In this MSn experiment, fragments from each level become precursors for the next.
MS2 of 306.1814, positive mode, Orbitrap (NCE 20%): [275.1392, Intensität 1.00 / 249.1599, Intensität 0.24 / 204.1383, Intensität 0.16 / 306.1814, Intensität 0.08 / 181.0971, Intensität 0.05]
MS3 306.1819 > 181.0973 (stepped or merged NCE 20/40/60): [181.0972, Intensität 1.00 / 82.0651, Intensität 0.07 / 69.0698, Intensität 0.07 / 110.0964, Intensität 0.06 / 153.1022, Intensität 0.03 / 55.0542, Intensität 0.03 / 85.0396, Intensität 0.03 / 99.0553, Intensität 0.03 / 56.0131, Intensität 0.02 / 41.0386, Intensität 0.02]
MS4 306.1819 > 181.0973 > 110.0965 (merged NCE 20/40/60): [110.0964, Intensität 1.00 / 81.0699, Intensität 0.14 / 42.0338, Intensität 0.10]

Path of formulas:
C16H24N3O3+ -(C7H11NO)-> C9H13N2O2+ -(C2HNO2)-> C7H12N+
Which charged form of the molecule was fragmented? [M+H]+. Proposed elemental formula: C16H23N3O3. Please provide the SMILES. CNC(=O)NC(=O)CN1CCC(COc2ccccc2)CC1.
